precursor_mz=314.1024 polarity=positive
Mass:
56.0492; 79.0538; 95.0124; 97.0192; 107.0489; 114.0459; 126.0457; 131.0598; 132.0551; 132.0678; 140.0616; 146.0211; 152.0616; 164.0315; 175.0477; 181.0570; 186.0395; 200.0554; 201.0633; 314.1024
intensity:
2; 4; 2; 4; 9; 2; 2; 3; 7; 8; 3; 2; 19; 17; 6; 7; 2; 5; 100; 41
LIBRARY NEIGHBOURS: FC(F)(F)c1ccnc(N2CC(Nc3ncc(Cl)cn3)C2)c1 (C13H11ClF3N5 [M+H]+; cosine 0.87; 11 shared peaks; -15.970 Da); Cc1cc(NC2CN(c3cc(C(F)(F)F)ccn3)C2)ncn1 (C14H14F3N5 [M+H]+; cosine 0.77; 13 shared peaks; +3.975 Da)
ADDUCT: [M+H]+
NEUTRAL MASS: 313.0951
CANDIDATE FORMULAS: C8H17FN5O5P (0.0 ppm), C13H11F4N5 (+0.2 ppm), C18H19NS2 (-2.5 ppm), C14H16FNO6 (-3.3 ppm), C10H12F5N5O (-3.4 ppm); 23 CHNOPSFCl formulas within 5 ppm
FORMULA: C13H11F4N5
SMILES: Fc1cncnc1NC1CN(c2cc(C(F)(F)F)ccn2)C1
INSTRUMENT: Orbitrap ID-X
COLLISION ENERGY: merged NCE 20/30/60
